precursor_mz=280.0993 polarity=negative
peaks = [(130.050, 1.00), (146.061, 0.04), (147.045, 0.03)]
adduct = [M-H]-
neutral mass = 281.1063
formula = C14H16FNO4
fragments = 146.061 C9H8NO-, 130.050 C5H8NO3-
smiles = O=C(O)C1CN(C(=O)CCc2ccccc2F)CCO1
instrument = Bruker timsTOF Pro 2
collision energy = 40 eV
ccs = 162.6
